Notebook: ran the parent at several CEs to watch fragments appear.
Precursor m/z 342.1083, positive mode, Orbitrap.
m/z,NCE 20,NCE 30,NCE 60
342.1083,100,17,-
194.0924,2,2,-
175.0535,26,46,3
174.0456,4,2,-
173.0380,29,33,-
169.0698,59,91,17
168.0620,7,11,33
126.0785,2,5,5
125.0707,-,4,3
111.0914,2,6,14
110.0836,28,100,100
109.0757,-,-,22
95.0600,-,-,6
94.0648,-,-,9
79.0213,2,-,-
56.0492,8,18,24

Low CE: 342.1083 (C15H18F2N3O2S+) most intense. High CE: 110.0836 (C6H10N2+) most intense.
{"adduct": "[M+H]+", "fragments": "175.0535 C6H11N2O2S+, 173.0380 C6H9N2O2S+, 168.0620 C9H8F2N+, 111.0914 C6H11N2+, 110.0836 C6H10N2+, 109.0757 C6H9N2+, 56.0492 C3H6N+", "formula": "C15H17F2N3O2S", "smiles": "Cc1nn(C)c(C)c1S(=O)(=O)N1CCCc2cc(F)c(F)cc21"}
